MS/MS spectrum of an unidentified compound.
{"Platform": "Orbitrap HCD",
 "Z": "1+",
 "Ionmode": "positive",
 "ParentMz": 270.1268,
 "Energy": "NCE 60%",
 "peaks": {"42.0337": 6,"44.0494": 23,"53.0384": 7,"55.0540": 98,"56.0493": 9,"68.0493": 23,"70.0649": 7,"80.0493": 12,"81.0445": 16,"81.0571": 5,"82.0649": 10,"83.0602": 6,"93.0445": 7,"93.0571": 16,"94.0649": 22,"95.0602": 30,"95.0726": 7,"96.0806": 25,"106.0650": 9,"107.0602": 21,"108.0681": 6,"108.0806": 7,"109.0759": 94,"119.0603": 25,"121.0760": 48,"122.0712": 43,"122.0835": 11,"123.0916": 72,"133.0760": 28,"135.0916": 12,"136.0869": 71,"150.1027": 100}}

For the [M+H]+ case the neutral comes to 270.1268 - 1.0073 = 269.1195 Da.
9 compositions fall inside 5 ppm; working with C12H19N3O2S (-1.0 ppm; RDBE 5).
Main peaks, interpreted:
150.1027 C8H12N3+, loss of C4H8O2S
136.0869 C7H10N3+, loss of C5H10O2S
133.0760 C8H9N2+, loss of C4H11NO2S
123.0916 C7H11N2+, loss of C5H9NO2S
122.0712 C6H8N3+, loss of C6H12O2S
121.0760 C7H9N2+, loss of C5H11NO2S
109.0759 C6H9N2+, loss of C6H11NO2S
95.0602 C5H7N2+, loss of C7H13NO2S
55.0540 C4H7+, loss of C8H13N3O2S
Parts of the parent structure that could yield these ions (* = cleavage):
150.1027 *N1CCCc2c(cnn2C)C1
136.0869 *N1CCCc2c(cnn2*)C1
133.0760 *CCCc1c(C*)cnn1C
55.0540 *CCC=C
Name: 5-(but-3-ene-1-sulfonyl)-1-methyl-1H,4H,5H,6H,7H,8H-pyrazolo[4,3-c]azepine; Formula: C12H19N3O2S; SMILES: C=CCCS(=O)(=O)N1CCCc2c(cnn2C)C1
